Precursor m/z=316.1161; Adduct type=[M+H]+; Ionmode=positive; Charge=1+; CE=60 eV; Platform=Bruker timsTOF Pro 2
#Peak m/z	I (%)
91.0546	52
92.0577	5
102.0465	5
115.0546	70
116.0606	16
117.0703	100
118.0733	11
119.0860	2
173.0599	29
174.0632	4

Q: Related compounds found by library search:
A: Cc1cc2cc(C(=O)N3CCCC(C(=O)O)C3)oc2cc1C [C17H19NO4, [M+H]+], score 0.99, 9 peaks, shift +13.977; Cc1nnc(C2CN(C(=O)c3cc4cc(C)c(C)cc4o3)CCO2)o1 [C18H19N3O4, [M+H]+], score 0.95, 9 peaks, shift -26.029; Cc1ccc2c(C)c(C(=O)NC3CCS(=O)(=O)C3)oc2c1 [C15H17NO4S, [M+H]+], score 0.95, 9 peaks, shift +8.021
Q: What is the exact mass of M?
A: 315.1082
Q: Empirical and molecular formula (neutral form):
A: C15H16F3NO3
Q: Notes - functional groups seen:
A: amide, alcohol, benzene ring, furan, trifluoromethyl
Q: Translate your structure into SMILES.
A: Cc1cc2cc(C(=O)NCCC(O)C(F)(F)F)oc2cc1C
